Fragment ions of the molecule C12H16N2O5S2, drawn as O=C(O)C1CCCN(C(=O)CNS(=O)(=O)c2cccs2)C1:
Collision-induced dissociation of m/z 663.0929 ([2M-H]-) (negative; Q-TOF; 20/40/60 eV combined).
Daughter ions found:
331.043 100 C12H15N2O5S2-
146.958 34 C4H3O2S2-
82.996 7 C4H3S-
287.053 4 C11H15N2O3S2-
